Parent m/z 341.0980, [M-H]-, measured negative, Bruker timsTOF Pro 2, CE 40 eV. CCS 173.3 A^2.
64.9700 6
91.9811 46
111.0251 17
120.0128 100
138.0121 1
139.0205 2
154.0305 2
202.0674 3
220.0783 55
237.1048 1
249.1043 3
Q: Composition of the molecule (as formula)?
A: C15H19FN2O4S
Q: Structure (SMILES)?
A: O=C(c1cc(F)ccc1O)N1CCCC(N2CCCS2(=O)=O)C1
